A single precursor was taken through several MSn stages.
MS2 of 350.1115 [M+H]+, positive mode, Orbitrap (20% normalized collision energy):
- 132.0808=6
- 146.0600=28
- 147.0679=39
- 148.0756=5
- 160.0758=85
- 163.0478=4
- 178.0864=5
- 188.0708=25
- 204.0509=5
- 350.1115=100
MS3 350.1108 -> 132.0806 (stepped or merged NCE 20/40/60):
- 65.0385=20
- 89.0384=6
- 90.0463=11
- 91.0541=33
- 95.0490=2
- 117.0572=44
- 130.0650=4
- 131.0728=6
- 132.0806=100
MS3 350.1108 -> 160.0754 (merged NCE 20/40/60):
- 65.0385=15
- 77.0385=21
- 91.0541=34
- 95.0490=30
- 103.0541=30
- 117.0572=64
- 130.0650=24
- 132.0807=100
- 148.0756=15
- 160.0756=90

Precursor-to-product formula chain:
C17H15F3N3O2+ -(C8H5F3N2O2)-> C9H10N+
C17H15F3N3O2+ -(C7H5F3N2O)-> C10H10NO+
FORMULA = C17H14F3N3O2
NAME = EiM08-38345
SMILES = c1(OCC(=O)Nc2ccc(C(F)(F)F)nc2)cccc2c1ccn2C
